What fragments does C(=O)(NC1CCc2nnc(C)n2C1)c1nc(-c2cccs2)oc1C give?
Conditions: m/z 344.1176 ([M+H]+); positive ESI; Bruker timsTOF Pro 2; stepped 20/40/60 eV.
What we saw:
Strong [above 30% of base peak]: m/z 192.012 [C9H6NO2S+], 344.118 [C16H18N5O2S+]
Medium [5-30%]: m/z 122.007 [C6H4NS+], 136.088 [C7H10N3+], 150.001 [C7H4NOS+], 164.017 [C8H6NOS+]
Weak [below 5%]: m/z 94.996, 179.094 [C8H11N4O+]
CCS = 186.3
